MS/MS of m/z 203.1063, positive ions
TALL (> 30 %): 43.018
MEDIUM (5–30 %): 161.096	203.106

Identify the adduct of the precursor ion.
[M+H]+
MolecularFormula:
C13H14O2
Fragmentation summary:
161.096 C11H13O+, 43.018 C2H3O+
Connectivity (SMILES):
CC(=O)c1ccc2c(c1)C=CC(C)(C)O2
Identify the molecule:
Demethoxyencecalin
Which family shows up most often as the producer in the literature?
Asteraceae
Which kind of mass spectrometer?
Orbitrap ID-X
Collision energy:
NCE 30%
